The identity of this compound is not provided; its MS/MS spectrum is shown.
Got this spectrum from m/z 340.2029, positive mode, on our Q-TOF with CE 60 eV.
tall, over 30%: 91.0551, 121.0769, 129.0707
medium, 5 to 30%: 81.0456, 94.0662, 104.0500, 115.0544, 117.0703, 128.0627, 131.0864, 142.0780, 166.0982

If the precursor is [M+H]+, then M = 340.2029 - 1.0073 = 339.1956 Da.
Formula: C20H25N3O2, +2.8 ppm, RDBE 10 (one of 29 candidates at 10 ppm).
Formulas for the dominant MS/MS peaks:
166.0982 C8H12N3O+, loss of C12H14O
129.0707 C10H9+, loss of C10H17N3O2
128.0627 C10H8+, loss of C10H18N3O2
121.0769 C7H9N2+, loss of C13H17NO2
115.0544 C9H7+, loss of C11H19N3O2
94.0662 C6H8N+, loss of C14H18N2O2
91.0551 C7H7+, loss of C13H19N3O2; benzyl/tropylium
Pretty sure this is C1Cn2cncc2CC1C(=O)NC(CC1CCOC1)c1ccccc1 - formula checks out as C20H25N3O2.
